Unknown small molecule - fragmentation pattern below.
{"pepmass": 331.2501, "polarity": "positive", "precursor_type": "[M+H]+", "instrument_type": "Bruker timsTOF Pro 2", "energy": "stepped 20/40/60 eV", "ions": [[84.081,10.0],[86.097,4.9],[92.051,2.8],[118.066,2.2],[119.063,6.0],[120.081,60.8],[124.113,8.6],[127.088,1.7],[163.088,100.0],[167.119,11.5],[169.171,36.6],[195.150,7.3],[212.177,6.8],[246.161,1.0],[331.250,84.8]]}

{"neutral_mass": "330.2420", "diagnostic_ions": "84.081 = tetrahydropyridinium (piperidine type)", "formula": "C19H30N4O", "rdbe": "7", "groups": "tertiary amine, urea, pyridine, piperidine", "smiles": "Cc1ccncc1C(C)NC(=O)N1CCC(N2CCCCC2)CC1"}
